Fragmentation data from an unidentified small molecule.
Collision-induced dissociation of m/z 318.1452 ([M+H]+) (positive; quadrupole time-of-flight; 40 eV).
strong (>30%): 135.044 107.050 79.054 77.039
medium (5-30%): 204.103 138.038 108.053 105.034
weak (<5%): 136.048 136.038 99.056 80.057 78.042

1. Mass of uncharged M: 317.1376
2. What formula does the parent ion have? C16H20N3O4+
3. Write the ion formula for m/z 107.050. C7H7O+
4. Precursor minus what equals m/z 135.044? C8H13N3O2
5. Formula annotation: C16H19N3O4
6. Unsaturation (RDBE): 9
7. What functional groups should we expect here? amide; furan; pyrazole
8. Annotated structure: Cn1cc(OC2COCC2NC(=O)c2ccoc2C2CC2)cn1
